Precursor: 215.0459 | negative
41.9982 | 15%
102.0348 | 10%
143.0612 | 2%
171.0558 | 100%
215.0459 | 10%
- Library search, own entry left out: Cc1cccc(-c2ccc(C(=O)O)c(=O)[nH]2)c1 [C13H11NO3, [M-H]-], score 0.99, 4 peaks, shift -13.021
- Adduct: [M-H]-
- What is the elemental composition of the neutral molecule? C11H8N2O3
- Annotate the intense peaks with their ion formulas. 171.0558 C10H7N2O-, 41.9982 CNO-
- Name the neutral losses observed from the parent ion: CO2 (carbon dioxide) to 171.0558
- Which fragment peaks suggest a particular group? 41.9982 = cyanate
- Groups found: carboxylic acid, pyridine
- Report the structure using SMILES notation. O=C(O)c1ccc(-c2cccnc2)[nH]c1=O
- MS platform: Orbitrap ID-X, MSn scans merged into one pseudo-MS2
- Which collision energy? merged NCE 20/30/40/60
